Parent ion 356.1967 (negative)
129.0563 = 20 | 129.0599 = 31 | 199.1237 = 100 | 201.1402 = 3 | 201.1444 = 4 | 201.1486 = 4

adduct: [M-H]-
formula: C20H27N3O3
smiles: O=C(O)C1CCC(C(=O)N2CCc3c(CN4CCCC4)cccc32)CN1
instrument: Bruker timsTOF Pro 2
collision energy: 60 eV
ccs: 201.3
